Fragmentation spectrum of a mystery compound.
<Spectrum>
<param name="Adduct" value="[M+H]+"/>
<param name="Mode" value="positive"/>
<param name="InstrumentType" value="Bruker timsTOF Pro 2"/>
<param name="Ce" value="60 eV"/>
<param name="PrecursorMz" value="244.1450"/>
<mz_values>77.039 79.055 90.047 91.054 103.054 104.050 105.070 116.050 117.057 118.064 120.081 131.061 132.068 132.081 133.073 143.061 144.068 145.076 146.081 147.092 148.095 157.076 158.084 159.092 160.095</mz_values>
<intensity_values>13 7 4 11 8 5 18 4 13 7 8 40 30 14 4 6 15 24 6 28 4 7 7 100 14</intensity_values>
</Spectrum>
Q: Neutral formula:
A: C14H17N3O
Q: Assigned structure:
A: Cc1cc2ncn(CC(=O)NC3CC3)c2cc1C
